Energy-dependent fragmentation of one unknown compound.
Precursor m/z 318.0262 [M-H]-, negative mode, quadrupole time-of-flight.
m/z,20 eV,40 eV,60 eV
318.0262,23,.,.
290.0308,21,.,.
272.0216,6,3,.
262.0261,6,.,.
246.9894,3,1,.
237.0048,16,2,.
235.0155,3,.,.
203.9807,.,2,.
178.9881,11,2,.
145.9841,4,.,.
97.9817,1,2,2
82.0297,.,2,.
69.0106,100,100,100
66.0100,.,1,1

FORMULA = C12H9ClF3N3O2
SMILES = CC(NC(=O)c1cc(Cl)cc(C(F)(F)F)c1)c1ncon1
